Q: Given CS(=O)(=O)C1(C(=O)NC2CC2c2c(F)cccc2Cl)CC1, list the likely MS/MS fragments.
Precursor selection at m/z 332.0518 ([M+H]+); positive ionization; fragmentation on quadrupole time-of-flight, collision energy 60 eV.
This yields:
(62.9908, 56) = CH3OS+;(68.0262, 37) = C4H4O+;(69.0347, 46) = C4H5O+;(78.9856, 543) = CH3O2S+;(85.0292, 61);(107.0298, 86) = C7H4F+;
(108.0374, 27) = C7H5F+;(109.0456, 26) = C7H6F+;(133.0453, 999) = C9H6F+;(134.0529, 775) = C9H7F+;(143.0066, 326) = C7H5ClF+;(147.0121, 83) = C5H7O3S+;
(149.0158, 40) = C9H6Cl+;(167.0055, 31) = C9H5ClF+
